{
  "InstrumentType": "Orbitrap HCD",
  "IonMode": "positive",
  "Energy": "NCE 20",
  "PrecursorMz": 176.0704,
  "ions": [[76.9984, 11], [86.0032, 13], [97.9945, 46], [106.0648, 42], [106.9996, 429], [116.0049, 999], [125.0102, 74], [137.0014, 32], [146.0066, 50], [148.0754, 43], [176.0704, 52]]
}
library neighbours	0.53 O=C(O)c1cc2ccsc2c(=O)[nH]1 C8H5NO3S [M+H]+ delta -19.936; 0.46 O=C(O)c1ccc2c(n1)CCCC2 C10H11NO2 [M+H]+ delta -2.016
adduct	[M+H-H2O]+
formula	C10H11NO3
precursor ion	C10H10NO2+
fragments	148.0754 C9H10NO+; 106.0648 C7H8N+
neutral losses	CO (carbon monoxide) to 148.0754
name	5-acetamido-2-methylbenzoic acid
smiles	CC(=O)Nc1ccc(C)c(C(=O)O)c1
